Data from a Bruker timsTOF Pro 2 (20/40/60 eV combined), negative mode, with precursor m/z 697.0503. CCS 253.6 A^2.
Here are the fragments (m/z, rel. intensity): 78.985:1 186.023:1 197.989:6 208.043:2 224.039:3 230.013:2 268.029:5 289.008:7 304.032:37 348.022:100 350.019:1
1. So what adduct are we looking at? [2M-H]-
2. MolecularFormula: C12H15NO7S2
3. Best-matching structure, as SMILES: S(=O)(=O)(NC1CCS(=O)(=O)C1)c1ccc(C(=O)O)cc1OC
